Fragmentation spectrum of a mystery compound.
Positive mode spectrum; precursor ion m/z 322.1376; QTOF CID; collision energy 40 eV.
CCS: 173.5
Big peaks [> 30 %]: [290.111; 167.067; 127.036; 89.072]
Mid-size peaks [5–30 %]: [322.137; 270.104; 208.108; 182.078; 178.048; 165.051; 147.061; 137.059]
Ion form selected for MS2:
[M+H]+
Ion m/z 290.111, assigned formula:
C15H14F2N3O+
Precursor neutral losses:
CH4O (methanol) to 290.111
Elemental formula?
C16H17F2N3O2
Rings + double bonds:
9
What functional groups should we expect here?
phenol; methoxy; aniline nitrogen; benzene ring; pyrrolidine; pyrimidine; aryl fluoride
Proposed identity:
6-[2-(2,4-difluorophenyl)pyrrolidin-1-yl]-2-(methoxymethyl)pyrimidin-4-ol
Inferred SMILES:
c1(O)cc(N2CCCC2c2ccc(F)cc2F)nc(COC)n1
